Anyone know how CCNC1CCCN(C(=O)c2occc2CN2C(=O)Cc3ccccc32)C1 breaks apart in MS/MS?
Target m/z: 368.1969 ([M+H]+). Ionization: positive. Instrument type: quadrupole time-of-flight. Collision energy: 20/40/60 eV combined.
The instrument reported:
84.082 153 C5H10N+
109.029 83 C6H5O2+
184.076 57 C12H10NO+
194.061 47 C13H8NO+
212.072 445 C13H10NO2+
240.067 304 C14H10NO3+
323.141 123 C19H19N2O3+
368.197 999 C21H26N3O3+
Ion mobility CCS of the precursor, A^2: 183.6
